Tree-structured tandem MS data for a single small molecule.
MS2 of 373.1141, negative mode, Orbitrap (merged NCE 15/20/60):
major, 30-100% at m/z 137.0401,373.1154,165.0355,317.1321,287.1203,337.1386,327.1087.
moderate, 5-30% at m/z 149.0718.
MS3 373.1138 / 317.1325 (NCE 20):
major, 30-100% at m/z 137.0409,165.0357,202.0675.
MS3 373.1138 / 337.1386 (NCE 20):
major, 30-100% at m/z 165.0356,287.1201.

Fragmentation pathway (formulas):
C17H20ClF2N2O3-, minus ClFH2 gives C17H18FN2O3-
C17H20ClF2N2O3-, minus ClH gives C17H19F2N2O3-
{"adduct": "[M+Cl]-", "formula": "C17H20F2N2O3", "smiles": "CC(C)N1C(=O)CCC1C(=O)NC1(c2c(F)cccc2F)COC1"}
